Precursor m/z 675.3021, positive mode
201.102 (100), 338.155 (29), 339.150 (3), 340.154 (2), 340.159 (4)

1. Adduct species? [2M+H]+
2. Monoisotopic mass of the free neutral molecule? 337.1460
3. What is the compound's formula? C16H23N3O3S
4. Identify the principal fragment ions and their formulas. 201.102 C12H13N2O+
5. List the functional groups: methoxy, sulfonamide, benzene ring, imidazole
6. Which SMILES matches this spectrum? CCCCS(=O)(=O)NC(c1ccc(OC)cc1)c1nccn1C
7. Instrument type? Bruker timsTOF Pro 2
8. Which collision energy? 40 eV
